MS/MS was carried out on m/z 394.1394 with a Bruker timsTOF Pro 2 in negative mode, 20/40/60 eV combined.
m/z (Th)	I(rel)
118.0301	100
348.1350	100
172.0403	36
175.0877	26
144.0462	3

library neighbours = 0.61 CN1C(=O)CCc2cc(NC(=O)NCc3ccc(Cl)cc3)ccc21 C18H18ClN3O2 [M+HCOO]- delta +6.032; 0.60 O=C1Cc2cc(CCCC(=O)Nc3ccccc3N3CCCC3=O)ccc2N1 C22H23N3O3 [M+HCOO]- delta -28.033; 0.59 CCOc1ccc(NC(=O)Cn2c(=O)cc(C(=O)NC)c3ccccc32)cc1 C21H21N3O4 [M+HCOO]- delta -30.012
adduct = [M+HCOO]-
formula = C20H19N3O3
fragments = 348.1350 C20H18N3O3-, 175.0877 C10H11N2O-, 172.0403 C10H6NO2-, 144.0462 C9H6NO-, 118.0301 C7H4NO-
smiles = CC(Oc1ccccc1C#N)C(=O)N1CCCc2c(C(N)=O)cccc21
